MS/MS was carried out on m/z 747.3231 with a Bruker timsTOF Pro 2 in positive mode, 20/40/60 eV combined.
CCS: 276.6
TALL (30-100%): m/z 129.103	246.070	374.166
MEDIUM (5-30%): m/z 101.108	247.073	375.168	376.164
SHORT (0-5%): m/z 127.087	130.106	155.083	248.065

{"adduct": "[2M+H]+", "formula": "C18H23N5O2S", "smiles": "CN1CCCN(C(=O)Nc2nnc(C(C)(C)c3ccccc3)s2)CC1=O", "name": "4-methyl-3-oxo-N-[5-(2-phenylpropan-2-yl)-1,3,4-thiadiazol-2-yl]-1,4-diazepane-1-carboxamide"}
